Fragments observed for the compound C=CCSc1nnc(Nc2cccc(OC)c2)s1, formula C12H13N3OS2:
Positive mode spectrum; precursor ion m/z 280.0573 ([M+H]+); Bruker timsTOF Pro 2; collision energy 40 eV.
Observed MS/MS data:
mass | 77.039 | 92.027 | 94.065 | 95.048 | 106.052 | 107.049 | 117.045 | 118.056 | 119.060 | 122.059 | 122.062 | 133.052 | 138.025 | 139.022 | 148.063 | 148.068 | 149.072 | 166.020 | 166.033 | 181.043
rel. int. | 11 | 6 | 5 | 6 | 4 | 11 | 12 | 7 | 6 | 7 | 5 | 5 | 9 | 13 | 5 | 6 | 15 | 76 | 20 | 100
assignment | C6H5+ | - | C6H8N+ | C6H7O+ | - | C7H7O+ | - | - | - | C7H8NO+ | - | - | - | - | - | - | - | - | - | -
